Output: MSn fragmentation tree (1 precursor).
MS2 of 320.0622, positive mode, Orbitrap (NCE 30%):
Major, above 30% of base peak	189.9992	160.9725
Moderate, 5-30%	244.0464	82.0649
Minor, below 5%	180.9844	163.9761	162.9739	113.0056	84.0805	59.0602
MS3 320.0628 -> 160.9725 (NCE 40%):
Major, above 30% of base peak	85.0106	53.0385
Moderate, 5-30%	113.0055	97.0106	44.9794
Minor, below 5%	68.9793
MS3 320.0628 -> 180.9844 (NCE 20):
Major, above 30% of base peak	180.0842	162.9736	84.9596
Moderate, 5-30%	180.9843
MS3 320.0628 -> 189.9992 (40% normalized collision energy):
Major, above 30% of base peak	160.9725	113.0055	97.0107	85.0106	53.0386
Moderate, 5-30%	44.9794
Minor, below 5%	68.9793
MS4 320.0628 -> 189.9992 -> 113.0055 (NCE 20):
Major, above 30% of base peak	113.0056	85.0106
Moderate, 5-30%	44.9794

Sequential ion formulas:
C12H18NO5S2+ -(C7H13NO3)-> C5H5O2S2+
C12H18NO5S2+ -(C6H10O3)-> C6H8NO2S2+
What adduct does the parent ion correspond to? [M+H]+
Which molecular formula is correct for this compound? C12H17NO5S2
In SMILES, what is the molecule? s1ccc(C)c1S(=O)(=O)N1CCC(OCC(=O)O)CC1
